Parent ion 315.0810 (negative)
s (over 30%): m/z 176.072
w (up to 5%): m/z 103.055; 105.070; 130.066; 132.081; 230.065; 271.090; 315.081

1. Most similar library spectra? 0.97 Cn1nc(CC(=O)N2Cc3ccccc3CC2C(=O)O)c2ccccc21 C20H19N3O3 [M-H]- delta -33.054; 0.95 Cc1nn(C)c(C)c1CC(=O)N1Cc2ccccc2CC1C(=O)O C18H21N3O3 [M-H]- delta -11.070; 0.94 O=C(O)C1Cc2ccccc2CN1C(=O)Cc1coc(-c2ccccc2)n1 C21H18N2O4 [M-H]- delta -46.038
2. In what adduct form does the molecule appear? [M-H]-
3. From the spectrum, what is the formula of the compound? C16H16N2O3S
4. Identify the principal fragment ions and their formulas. 176.072 C10H10NO2-; 105.070 C8H9-
5. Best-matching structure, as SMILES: Cc1nc(CC(=O)N2Cc3ccccc3CC2C(=O)O)cs1
6. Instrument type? Bruker timsTOF Pro 2
7. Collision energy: 20/40/60 eV combined
8. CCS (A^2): 187.8
